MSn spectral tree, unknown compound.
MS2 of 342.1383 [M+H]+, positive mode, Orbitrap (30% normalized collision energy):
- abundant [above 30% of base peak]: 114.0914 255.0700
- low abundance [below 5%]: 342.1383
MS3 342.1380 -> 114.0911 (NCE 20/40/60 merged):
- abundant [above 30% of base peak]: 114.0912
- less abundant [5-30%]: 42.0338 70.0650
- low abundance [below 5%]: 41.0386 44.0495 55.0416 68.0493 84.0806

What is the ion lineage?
C17H20N5OS+ -(C11H8N4S)-> C6H12NO+
1. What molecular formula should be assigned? C17H19N5OS
2. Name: 4-)2-)(5-Phenyl-)1,2,4(triazolo)1,5-a(pyrimidin-7-yl)sulfanyl(ethyl(morpholine
3. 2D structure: c1ccc(-c2cc(SCCN3CCOCC3)n3ncnc3n2)cc1
